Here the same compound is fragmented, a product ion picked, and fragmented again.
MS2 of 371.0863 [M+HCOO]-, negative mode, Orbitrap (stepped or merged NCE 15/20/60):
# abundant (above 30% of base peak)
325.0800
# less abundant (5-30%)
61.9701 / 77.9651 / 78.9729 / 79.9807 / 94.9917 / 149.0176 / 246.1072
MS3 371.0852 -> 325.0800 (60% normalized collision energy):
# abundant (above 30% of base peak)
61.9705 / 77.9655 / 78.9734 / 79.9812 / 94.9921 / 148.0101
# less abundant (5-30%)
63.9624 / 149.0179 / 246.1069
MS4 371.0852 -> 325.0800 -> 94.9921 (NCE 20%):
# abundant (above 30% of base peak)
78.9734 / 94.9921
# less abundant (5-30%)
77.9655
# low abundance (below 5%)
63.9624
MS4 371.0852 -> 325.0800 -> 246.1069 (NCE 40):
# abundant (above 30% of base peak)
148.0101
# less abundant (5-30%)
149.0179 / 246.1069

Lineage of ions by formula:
C14H19N4O4S2- -(CH2O2)-> C13H17N4O2S2- -(C13H14N2S)-> H3N2O2S-
C14H19N4O4S2- -(CH2O2)-> C13H17N4O2S2- -(HNO2S)-> C13H16N3S-
Elemental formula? C13H18N4O2S2. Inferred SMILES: NS(=O)(=O)NCC1CCCN(c2nc3ccccc3s2)C1.
